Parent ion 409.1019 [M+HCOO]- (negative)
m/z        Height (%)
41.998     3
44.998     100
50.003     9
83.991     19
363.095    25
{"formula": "C16H20N4O2S2", "diagnostic_ions": "41.998 = cyanate", "smiles": "O=C(NCc1nccs1)C1CCC(C(=O)NCc2nccs2)CC1", "name": "(1r,4r)-N1,N4-bis[(1,3-thiazol-2-yl)methyl]cyclohexane-1,4-dicarboxamide", "instrument": "Orbitrap ID-X, MSn scans merged into one pseudo-MS2", "collision_energy": "NCE 15/20/40/60 merged"}
